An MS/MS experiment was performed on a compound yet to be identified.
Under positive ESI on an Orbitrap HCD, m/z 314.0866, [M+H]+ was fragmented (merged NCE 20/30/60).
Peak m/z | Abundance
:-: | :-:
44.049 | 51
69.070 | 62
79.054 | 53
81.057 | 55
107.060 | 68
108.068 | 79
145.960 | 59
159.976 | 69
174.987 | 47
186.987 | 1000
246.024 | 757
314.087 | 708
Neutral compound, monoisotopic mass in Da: 313.0790
Proposed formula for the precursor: C13H21BrN3O+
Assigned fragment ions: 246.024 C8H13BrN3O+; 186.987 C6H8BrN2+; 108.068 C6H8N2+; 107.060 C6H7N2+; 81.057 C5H7N+; 79.054 C6H7+; 69.070 C5H9+; 44.049 C2H6N+
Any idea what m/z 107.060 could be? C6H7N2+
For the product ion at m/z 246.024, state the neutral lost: C5H8
MolecularFormula: C13H20BrN3O
Rings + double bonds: 5
What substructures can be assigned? amide, pyrazole, aryl bromide
Annotation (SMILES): Cc1nn(CC(=O)N(C)C2CCCC2)c(C)c1Br
